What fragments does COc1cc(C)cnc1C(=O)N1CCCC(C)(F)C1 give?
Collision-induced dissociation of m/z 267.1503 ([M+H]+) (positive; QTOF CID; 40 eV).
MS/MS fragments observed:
strong (>30%): 92.050 [C6H6N+]
medium (5-30%): 150.055 [C8H8NO2+] 122.060 [C7H8NO+]
weak (<5%): 65.039
